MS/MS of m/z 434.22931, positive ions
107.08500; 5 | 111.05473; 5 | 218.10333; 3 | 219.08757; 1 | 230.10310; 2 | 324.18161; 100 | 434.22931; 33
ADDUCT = [M+H]+
CANDIDATE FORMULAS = C28H29F2NO (+0.7 ppm), C23H27N7O2 (-1.4 ppm), C18H38F2NO4PS (-1.6 ppm), C28H32FNS (-4.4 ppm), C17H31F4N3O5 (+4.7 ppm); 59 CHNOPSFCl formulas within 5 ppm
FORMULA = C23H27N7O2
FRAGMENTS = 324.18161 C18H22N5O+, 218.10333 C10H12N5O+, 111.05473 C5H7N2O+, 107.08500 C8H11+
SMILES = Cc1cnc(OCC23CCCC2CN(C(=O)c2ccc(-n4nc(C)cc4C)nn2)C3)nc1
INSTRUMENT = Orbitrap ID-X
COLLISION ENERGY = NCE 20
